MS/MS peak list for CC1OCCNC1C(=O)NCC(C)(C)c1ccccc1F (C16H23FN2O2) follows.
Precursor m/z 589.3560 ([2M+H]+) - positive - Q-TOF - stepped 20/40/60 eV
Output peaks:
82.0651:21[C5H8N+] 100.0759:301[C5H10NO+] 151.0921:35[C10H12F+] 295.1820:999[C16H24FN2O2+]
CCS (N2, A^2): 235.7
